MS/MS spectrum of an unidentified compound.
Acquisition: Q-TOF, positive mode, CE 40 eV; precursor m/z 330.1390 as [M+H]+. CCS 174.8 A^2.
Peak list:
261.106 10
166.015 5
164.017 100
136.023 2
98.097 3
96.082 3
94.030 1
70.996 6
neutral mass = 329.1310
precursor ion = C16H20N5OS+
fragments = 261.106 C14H17N2OS+, 164.017 C8H6NOS+, 96.082 C6H10N+
formula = C16H19N5OS
rdbe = 10
groups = tertiary amine, piperidine, furan, thiazole
smiles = c1coc(-c2nc(CN3CCCCC3Cn3cncn3)cs2)c1
